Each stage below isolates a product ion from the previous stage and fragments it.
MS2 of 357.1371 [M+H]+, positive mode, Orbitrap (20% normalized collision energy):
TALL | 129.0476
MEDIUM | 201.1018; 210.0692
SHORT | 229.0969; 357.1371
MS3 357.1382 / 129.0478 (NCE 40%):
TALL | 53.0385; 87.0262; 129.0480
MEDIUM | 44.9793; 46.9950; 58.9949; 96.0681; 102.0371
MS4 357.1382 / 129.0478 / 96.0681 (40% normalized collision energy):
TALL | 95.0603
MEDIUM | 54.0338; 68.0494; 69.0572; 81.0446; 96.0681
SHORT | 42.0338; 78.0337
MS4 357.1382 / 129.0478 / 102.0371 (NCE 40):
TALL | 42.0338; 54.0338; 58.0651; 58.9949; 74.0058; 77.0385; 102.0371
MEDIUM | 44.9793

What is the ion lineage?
C18H21N4O2S+, minus C13H12N2O2 gives C5H9N2S+, minus HS gives C5H8N2+
C18H21N4O2S+, minus C13H12N2O2 gives C5H9N2S+, minus CHN gives C4H8NS+
Formula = C18H20N4O2S
Smiles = CC(=O)NC(Cc1c[nH]c2ccccc12)C(=O)Nc1nc(C)c(C)s1
